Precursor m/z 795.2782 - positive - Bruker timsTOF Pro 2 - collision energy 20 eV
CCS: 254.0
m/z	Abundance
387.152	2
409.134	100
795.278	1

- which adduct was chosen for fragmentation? [2M+Na]+
- MolecularFormula: C21H20F2N2O3
